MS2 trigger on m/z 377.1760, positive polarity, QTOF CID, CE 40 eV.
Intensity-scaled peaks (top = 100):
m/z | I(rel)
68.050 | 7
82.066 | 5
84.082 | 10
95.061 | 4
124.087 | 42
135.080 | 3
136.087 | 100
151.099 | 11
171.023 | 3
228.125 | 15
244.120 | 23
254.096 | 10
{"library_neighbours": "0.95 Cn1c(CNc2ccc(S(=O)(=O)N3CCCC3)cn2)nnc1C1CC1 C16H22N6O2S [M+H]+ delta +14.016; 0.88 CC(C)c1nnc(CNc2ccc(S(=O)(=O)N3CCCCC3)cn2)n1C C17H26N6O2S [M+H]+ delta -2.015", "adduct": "[M+H]+", "formula": "C17H24N6O2S", "diagnostic_ions": "84.082 = tetrahydropyridinium (piperidine type)", "rdbe": "9", "smiles": "Cn1c(CNc2ccc(S(=O)(=O)N3CCCCC3)cn2)nnc1C1CC1", "name": "N-[(5-cyclopropyl-4-methyl-4H-1,2,4-triazol-3-yl)methyl]-5-(piperidine-1-sulfonyl)pyridin-2-amine"}
